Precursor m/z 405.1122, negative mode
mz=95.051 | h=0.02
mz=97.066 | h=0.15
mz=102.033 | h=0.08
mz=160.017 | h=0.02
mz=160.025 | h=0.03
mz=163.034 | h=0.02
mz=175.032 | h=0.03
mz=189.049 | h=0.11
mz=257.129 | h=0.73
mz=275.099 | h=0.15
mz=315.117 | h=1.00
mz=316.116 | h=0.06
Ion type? [M+HCOO]-
Formulas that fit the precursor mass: C18H20N2O4S (-1.1 ppm), C12H19F3N2O7 (-1.2 ppm), C11H17F5N6S (-4.3 ppm), C18H17FN2O5 (+5.1 ppm); 108 CHNOPSFCl formulas within 10 ppm
Composition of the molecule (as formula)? C18H20N2O4S
Annotate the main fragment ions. 315.117 C17H19N2O2S-; 189.049 C10H9N2S-; 102.033 C7H4N-; 97.066 C6H9O-
Inferred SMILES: O=C(O)c1csc(-c2cccc(CNC(=O)C3(O)CCCCC3)c2)n1
Instrument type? Bruker timsTOF Pro 2
CE: 40 eV
Collision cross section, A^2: 190.6
